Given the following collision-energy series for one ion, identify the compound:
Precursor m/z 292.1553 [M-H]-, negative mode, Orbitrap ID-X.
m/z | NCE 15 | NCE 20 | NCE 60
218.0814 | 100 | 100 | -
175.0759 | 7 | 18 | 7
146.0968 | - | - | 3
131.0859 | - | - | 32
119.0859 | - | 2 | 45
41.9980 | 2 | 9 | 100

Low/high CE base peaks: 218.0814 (C12H12NO3-) / 41.9980 (CNO-).
Assigned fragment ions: 218.0814 C12H12NO3-; 175.0759 C11H11O2-; 131.0859 C10H11-; 119.0859 C9H11-; 41.9980 CNO-
Write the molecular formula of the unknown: C16H23NO4
Can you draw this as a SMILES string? Cc1cc(C)cc(CC(NC(=O)OC(C)(C)C)C(=O)O)c1
Proposed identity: Boc-Phe(3,5-Me)-OH
